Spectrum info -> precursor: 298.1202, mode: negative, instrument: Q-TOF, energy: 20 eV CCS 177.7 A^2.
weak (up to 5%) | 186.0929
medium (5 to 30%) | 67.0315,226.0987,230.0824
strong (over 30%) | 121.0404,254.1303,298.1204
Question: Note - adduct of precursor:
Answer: [M-H]-
Question: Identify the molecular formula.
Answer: C16H17N3O3
Question: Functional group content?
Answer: carboxylic acid, amide, benzene ring, pyrazole
Question: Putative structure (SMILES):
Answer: O=C(O)c1cccc2c1CCN(C(=O)CCn1cccn1)C2
Question: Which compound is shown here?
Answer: 2-[3-(1H-pyrazol-1-yl)propanoyl]-1,2,3,4-tetrahydroisoquinoline-5-carboxylic acid
